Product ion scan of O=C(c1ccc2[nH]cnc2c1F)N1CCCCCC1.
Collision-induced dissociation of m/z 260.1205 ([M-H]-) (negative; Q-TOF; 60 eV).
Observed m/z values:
over 30%: [133.0210, 134.0287]
5 to 30%: [113.0146]
up to 5%: [114.0221, 115.0301, 116.0378, 142.0406, 160.0321, 170.0362, 183.0431]
